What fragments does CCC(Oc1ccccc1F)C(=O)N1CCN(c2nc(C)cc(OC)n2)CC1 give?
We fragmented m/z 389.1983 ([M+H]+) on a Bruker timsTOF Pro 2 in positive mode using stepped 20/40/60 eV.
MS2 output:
389.199 = 100 <C20H26FN4O3+>
209.140 = 9 <C10H17N4O+>
166.098 = 29 <C8H12N3O+>
164.082 = 25 <C8H10N3O+>
153.074 = 14
152.082 = 37 <C7H10N3O+>
150.067 = 8 <C7H8N3O+>
140.082 = 9 <C6H10N3O+>
125.040 = 15 <C7H6FO+>
123.056 = 10 <C6H7N2O+>
CCS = 184.8
